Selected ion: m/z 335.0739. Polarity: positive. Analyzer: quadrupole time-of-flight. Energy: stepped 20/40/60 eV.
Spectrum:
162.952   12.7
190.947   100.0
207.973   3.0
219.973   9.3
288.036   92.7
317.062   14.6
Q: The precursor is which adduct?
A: [M+H]+
Q: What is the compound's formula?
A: C14H17Cl2FN2O2
Q: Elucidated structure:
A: NCCC1(O)CCN(C(=O)c2cc(F)c(Cl)cc2Cl)CC1
